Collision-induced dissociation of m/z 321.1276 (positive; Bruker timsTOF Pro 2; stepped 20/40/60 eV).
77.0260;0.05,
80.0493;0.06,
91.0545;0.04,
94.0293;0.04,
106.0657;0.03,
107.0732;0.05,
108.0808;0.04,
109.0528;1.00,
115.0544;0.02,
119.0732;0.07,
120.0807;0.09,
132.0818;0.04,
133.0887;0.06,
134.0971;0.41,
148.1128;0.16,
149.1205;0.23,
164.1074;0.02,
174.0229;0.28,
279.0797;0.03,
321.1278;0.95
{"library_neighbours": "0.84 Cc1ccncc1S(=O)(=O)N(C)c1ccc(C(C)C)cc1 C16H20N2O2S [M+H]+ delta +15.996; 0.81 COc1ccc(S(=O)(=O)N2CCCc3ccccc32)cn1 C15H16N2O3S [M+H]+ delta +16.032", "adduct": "[M+H]+", "candidate_formulas": "C13H18F6O2 (-2.4 ppm), C16H20N2O3S (+2.7 ppm), C12H20N2O8 (-5.1 ppm), C15H23Cl2FN2 (-6.0 ppm); 56 CHNOPSFCl formulas within 10 ppm", "formula": "C16H20N2O3S", "precursor_ion": "C16H21N2O3S+", "smiles": "COc1ccc(S(=O)(=O)Nc2c(C)cccc2C(C)C)cn1"}
